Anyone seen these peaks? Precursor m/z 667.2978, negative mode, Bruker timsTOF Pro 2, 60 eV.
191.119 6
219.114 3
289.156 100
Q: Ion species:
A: [2M-H]-
Q: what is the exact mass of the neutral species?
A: 334.1529
Q: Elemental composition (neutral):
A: C17H22N2O5
Q: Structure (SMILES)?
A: c1ccc(CNC(=O)C(C)(C)C(=O)O)cc1NC(=O)C1CCCO1
Q: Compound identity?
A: 2,2-dimethyl-2-({[3-(oxolane-2-amido)phenyl]methyl}carbamoyl)acetic acid
